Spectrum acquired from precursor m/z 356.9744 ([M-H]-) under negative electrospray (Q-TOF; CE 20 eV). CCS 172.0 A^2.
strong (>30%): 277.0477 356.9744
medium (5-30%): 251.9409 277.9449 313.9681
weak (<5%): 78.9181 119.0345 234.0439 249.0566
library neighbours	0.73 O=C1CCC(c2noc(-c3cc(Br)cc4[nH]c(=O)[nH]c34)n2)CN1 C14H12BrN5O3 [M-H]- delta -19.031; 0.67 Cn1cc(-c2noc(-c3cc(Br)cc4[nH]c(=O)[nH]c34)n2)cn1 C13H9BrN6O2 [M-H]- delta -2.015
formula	C13H7BrN6O2
neutral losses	BrH (hydrogen bromide) to 277.0477
smiles	O=c1[nH]c2cc(Br)cc(-c3nc(-c4cnccn4)no3)c2[nH]1
